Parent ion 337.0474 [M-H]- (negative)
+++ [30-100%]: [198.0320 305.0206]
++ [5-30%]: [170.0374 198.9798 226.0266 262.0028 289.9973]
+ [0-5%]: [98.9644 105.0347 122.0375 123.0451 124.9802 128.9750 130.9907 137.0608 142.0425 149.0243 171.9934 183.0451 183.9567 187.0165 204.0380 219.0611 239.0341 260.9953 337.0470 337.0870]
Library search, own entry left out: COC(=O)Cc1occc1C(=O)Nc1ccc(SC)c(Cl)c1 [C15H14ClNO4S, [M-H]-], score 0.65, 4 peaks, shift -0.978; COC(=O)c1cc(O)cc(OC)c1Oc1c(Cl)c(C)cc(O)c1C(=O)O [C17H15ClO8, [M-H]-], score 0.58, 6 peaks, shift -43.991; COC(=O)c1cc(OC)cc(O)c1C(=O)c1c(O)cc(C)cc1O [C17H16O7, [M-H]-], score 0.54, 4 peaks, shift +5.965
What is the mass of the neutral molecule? 338.0557
Q: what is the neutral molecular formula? C16H15ClO6
What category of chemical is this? Benzenoids > Benzene and substituted derivatives > Benzophenones
NP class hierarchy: Polyketides / Phloroglucinols
Please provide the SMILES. COc1cc(O)c(C(=O)c2c(C)cc(O)cc2OC)c(O)c1Cl
Molecule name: Griseophenone B
Common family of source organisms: Trichocomaceae
Instrument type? Orbitrap ID-X
CE: NCE 20/30/60 merged
